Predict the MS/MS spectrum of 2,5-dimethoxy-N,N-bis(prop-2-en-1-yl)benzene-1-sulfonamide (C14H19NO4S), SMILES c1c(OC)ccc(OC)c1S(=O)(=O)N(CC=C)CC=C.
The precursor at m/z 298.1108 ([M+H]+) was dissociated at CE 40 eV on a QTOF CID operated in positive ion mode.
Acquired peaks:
Mz=77.040; height=100 | Mz=79.056; height=27 | Mz=91.055; height=8
Mz=92.027; height=43 | Mz=94.042; height=22 | Mz=103.055; height=15
Mz=105.071; height=22 | Mz=107.050; height=63 | Mz=109.066; height=37
Mz=121.065; height=9 | Mz=123.045; height=9 | Mz=125.061; height=18
Mz=135.081; height=81 | Mz=147.081; height=16 | Mz=163.076; height=66
Mz=178.100; height=33
